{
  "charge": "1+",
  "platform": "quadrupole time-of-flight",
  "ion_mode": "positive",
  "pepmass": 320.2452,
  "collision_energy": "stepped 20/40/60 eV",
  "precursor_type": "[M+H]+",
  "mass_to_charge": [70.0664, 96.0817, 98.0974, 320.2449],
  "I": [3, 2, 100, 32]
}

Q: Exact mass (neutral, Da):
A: 319.2372
Q: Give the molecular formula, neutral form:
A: C17H29N5O
Q: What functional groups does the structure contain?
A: amide; tertiary amine; piperidine; pyrimidine
Q: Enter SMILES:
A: CNc1nc(C)cc(C(=O)N(CC(C)C)C2CCN(C)CC2)n1
